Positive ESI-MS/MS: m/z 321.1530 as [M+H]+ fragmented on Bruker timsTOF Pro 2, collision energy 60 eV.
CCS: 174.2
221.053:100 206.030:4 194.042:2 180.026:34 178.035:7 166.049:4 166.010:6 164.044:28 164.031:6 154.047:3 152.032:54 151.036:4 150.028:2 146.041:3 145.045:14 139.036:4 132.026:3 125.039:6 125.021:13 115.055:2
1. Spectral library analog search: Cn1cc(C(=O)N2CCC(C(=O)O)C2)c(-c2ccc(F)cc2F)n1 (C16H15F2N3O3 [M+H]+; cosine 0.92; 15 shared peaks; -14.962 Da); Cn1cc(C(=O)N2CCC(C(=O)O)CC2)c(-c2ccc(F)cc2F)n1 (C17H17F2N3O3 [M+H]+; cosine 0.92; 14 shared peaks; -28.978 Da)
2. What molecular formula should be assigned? C16H18F2N4O
3. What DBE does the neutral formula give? 9
4. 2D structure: c1(F)cc(F)ccc1-c1nn(C)cc1C(=O)N(C)C1CCNC1
